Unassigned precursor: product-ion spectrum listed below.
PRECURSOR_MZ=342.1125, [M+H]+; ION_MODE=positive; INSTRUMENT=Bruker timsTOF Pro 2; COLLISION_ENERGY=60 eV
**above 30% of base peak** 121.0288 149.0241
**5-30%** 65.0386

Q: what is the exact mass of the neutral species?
341.1045
Base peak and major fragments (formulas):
149.0241 C8H5O3+, 121.0288 C7H5O2+, 65.0386 C5H5+
Determine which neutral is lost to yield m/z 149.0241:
C6H15N3O2S
Predicted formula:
C14H19N3O5S
Note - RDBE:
7
SMILES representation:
N1(C(=O)c2ccc3c(c2)OCO3)CCN(S(=O)(=O)N(C)C)CC1
